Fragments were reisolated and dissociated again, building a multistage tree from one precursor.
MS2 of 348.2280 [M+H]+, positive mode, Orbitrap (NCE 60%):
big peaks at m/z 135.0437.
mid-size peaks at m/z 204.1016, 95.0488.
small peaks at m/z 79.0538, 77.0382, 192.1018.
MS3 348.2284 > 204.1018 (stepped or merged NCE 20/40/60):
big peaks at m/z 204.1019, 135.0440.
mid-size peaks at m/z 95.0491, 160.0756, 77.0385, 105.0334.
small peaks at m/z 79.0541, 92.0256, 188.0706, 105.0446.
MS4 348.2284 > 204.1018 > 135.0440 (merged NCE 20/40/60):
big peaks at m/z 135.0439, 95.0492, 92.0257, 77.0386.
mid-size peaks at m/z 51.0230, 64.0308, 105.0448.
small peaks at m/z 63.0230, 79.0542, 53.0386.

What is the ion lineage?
C19H30N3O3+ -(C7H16N2O)-> C12H14NO2+ -(C4H7N)-> C8H7O2+
{"formula": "C19H29N3O3", "smiles": "CCN(CC)C(=O)CN1CCCN(C(=O)c2ccccc2OC)CC1"}
